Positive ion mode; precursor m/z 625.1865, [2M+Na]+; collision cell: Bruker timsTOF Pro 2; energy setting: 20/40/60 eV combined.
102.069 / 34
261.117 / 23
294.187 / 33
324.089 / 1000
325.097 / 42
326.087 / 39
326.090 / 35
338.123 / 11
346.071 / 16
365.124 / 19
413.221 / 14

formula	C13H19NO5S
fragments	324.089 C13H19NNaO5S+
smiles	COc1ccc(S(=O)(=O)N(CC(=O)O)CC(C)C)cc1
